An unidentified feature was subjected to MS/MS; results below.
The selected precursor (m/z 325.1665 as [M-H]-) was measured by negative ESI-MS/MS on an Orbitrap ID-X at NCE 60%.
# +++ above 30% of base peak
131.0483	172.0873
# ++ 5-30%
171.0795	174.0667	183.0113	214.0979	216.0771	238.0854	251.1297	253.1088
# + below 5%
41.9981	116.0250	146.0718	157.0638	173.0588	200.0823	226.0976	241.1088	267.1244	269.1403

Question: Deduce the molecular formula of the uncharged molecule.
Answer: C18H22N4O2
Question: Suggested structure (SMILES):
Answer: c1(CC2CC2)nc2nccc(C(=O)N3CCOCC34CCC4)c2[nH]1
